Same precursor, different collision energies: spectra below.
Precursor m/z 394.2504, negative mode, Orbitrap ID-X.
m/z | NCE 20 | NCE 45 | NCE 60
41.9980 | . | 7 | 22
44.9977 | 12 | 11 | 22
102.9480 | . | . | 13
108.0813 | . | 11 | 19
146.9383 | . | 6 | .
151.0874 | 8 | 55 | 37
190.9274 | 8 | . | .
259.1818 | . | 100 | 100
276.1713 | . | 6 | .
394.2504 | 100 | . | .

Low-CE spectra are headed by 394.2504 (C24H32N3O2-); high-CE spectra are headed by 259.1818 (C16H23N2O-).
1. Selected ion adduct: [M-H]-
2. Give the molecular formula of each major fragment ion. 259.1818 C16H23N2O-; 151.0874 C8H11N2O-; 108.0813 C7H10N-; 41.9980 CNO-
3. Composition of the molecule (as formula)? C24H33N3O2
4. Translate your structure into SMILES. CCc1ccc(CNC(=O)CC2CCN(C(=O)c3[nH]c(C)c(C)c3C)CC2)cc1
5. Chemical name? N-[(4-ethylphenyl)methyl]-2-[1-(3,4,5-trimethyl-1H-pyrrole-2-carbonyl)piperidin-4-yl]acetamide
